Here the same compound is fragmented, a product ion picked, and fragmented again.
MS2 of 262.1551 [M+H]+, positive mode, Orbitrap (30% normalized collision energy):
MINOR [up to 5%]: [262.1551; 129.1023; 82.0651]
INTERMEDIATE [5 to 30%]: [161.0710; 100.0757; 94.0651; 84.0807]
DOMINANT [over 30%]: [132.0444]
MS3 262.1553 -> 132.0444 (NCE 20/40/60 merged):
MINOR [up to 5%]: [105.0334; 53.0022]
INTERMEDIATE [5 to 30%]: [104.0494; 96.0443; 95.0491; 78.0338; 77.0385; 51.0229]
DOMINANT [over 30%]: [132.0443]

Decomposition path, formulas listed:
C14H20N3O2+ -(C6H14N2O)-> C8H6NO+
- Molecular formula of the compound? C14H19N3O2
- Putative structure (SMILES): CN1CCC(O)(CNCc2cc3cnccc3o2)C1
